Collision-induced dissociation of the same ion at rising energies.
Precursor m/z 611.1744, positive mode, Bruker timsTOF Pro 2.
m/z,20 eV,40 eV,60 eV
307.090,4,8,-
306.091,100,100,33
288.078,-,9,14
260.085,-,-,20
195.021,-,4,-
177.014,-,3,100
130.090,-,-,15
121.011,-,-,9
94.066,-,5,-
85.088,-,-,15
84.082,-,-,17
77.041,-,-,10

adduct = [2M+H]+
formula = C14H15N3O3S
smiles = O=C(O)C1CCN(C(=O)c2cc(-c3cccs3)[nH]n2)CC1
